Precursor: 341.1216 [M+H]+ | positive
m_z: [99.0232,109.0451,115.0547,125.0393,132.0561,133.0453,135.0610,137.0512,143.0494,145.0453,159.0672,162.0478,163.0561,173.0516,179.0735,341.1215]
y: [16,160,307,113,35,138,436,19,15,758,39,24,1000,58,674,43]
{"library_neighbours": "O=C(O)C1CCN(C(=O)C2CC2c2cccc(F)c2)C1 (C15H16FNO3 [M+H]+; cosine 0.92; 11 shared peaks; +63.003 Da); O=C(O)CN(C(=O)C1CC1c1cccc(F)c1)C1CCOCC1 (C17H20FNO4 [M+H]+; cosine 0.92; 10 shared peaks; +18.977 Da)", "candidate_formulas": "C18H14F2N4O (+2.2 ppm), C19H23Cl2F (-5.2 ppm), C13H20F3N2O3P (-6.0 ppm), C13H25O6PS (+9.9 ppm); 77 CHNOPSFCl formulas within 10 ppm", "formula": "C18H14F2N4O", "fragments": "163.0561 C10H8FO+; 145.0453 C10H6F+; 133.0453 C9H6F+; 115.0547 C9H7+; 109.0451 C7H6F+", "smiles": "O=C(Nc1cccc(F)c1-c1nc[nH]n1)C1CC1c1ccc(F)cc1", "name": "(1R,2R)-N-[3-fluoro-2-(1H-1,2,4-triazol-3-yl)phenyl]-2-(4-fluorophenyl)cyclopropane-1-carboxamide", "instrument": "Bruker timsTOF Pro 2", "collision_energy": "stepped 20/40/60 eV", "ccs": "181.8"}
